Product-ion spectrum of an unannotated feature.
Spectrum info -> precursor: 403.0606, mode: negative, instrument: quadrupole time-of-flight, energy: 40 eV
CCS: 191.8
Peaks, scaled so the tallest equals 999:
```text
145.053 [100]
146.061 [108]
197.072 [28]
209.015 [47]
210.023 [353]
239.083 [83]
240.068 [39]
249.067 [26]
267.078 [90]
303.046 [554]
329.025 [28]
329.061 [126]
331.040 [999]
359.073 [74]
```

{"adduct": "[M-H]-", "formula": "C18H16N2O7S", "smiles": "CN1C(=O)Cc2cc(S(=O)(=O)Nc3cc4c(cc3C(=O)O)OCCO4)ccc21", "name": "7-(1-methyl-2-oxo-2,3-dihydro-1H-indole-5-sulfonamido)-2,3-dihydro-1,4-benzodioxine-6-carboxylic acid"}
